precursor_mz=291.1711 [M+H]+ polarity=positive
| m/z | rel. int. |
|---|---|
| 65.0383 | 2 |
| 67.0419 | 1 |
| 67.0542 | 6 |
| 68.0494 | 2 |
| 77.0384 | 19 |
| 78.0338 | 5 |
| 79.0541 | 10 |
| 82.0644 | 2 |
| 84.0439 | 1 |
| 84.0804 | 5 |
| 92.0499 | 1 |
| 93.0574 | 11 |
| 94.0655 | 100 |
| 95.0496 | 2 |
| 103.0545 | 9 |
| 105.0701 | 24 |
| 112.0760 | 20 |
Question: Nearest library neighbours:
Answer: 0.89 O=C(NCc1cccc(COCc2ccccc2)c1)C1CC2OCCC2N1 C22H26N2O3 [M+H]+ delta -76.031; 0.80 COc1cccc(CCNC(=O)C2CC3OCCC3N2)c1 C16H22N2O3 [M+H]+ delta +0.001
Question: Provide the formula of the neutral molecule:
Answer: C16H22N2O3
Question: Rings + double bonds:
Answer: 7
Question: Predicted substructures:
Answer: amide; methoxy; secondary amine; benzene ring; pyrrolidine
Question: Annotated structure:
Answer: COCc1cccc(CNC(=O)C2CC3OCCC3N2)c1
Question: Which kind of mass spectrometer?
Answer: Bruker timsTOF Pro 2
Question: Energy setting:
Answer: 60 eV
Question: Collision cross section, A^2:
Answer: 169.6
